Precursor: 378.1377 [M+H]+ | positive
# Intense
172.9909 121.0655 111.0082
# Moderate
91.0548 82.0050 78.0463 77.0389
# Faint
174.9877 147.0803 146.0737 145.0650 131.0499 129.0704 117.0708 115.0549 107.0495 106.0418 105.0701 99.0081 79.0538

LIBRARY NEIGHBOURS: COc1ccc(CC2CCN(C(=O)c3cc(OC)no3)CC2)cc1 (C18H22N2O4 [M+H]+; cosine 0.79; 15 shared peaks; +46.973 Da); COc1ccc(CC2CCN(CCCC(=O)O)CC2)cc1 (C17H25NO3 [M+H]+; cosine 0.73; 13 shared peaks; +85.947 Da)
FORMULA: C19H23NO5S
FRAGMENTS: 172.9909 C6H5O4S+; 121.0655 C8H9O+; 91.0548 C7H7+; 78.0463 C6H6+; 77.0389 C6H5+
SMILES: COc1ccc(CC2CCN(C(=O)c3ccc(S(C)(=O)=O)o3)CC2)cc1
INSTRUMENT: Bruker timsTOF Pro 2
COLLISION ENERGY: 60 eV
CCS: 197.4
